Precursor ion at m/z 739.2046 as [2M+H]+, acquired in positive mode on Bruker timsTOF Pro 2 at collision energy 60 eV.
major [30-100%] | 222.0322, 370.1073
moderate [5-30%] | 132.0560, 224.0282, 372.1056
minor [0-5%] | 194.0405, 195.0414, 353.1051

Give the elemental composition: C18H16ClN5O2. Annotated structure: O=C(NCc1nc2cccnc2[nH]1)c1cc(N2CCCC2=O)ccc1Cl.
